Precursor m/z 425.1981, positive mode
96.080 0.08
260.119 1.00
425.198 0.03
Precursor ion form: [M+H]+. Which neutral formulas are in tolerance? C23H25FN4O3 (-0.6 ppm), C17H26FN8O2P (+1.9 ppm), C14H28N6O9 (-2.2 ppm); 66 CHNOPSFCl formulas within 5 ppm. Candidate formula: C23H25FN4O3. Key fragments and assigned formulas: 260.119 C14H15FN3O+; 96.080 C6H10N+. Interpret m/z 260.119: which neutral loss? C9H11NO2. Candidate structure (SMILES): CCOc1ccccc1NC(=O)CN1CCC(c2nnc(-c3ccc(F)cc3)o2)CC1. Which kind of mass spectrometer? Orbitrap ID-X. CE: 30% (normalized).
